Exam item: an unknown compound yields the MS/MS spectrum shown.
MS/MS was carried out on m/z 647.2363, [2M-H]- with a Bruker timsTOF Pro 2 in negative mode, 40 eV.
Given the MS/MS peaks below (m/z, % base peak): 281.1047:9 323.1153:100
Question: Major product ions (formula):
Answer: 323.1153 C17H15N4O3-, 281.1047 C15H13N4O2-
Question: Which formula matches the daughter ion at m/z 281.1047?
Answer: C15H13N4O2-
Question: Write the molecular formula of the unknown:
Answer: C17H16N4O3
Question: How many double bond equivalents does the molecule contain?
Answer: 12
Question: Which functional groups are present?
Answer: amide; benzene ring; imidazole
Question: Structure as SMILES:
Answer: CC(=O)Nc1ccc(NC(=O)c2ccc3c(c2)[nH]c(=O)n3C)cc1
Question: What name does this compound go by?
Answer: N-(4-acetamidophenyl)-1-methyl-2-oxo-2,3-dihydro-1H-1,3-benzodiazole-5-carboxamide
